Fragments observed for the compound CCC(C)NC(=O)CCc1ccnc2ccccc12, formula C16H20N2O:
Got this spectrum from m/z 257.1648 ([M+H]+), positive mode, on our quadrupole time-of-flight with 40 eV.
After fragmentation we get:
156.081 999
143.073 91
155.073 60
154.066 51
CCS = 164.6
